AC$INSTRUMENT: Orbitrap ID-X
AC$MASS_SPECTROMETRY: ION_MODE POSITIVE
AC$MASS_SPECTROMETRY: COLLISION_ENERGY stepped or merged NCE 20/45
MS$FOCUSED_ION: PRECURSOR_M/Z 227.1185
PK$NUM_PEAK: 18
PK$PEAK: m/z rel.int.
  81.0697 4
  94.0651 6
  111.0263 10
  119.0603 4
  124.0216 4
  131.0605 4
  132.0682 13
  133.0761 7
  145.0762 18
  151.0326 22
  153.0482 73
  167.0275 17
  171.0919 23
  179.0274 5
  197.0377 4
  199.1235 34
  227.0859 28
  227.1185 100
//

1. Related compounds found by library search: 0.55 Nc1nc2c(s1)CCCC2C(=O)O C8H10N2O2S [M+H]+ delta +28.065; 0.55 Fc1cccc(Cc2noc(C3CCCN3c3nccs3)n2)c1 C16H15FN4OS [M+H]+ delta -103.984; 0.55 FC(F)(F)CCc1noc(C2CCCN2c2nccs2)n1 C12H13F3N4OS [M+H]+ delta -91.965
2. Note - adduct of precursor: [M+H-H2O]+
3. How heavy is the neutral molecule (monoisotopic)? 244.1212
4. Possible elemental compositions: C7H16N8S (-0.3 ppm), C9H19F3N2S (-1.3 ppm), C11H17FN2O3 (-2.2 ppm), C14H16N2O2 (+2.5 ppm), C12H21O3P (-4.3 ppm); 7 CHNOPSFCl formulas within 5 ppm
5. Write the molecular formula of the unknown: C14H16N2O2
6. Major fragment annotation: 199.1235 C13H15N2+; 171.0919 C11H11N2+; 145.0762 C9H9N2+; 133.0761 C8H9N2+; 132.0682 C8H8N2+; 131.0605 C8H7N2+; 119.0603 C7H7N2+; 81.0697 C6H9+
7. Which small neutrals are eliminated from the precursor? CO (carbon monoxide) to 199.1235
8. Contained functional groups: carboxylic acid, benzene ring, imidazole
9. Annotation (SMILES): c1ccc2[nH]c(C3CCCCC3C(=O)O)nc2c1
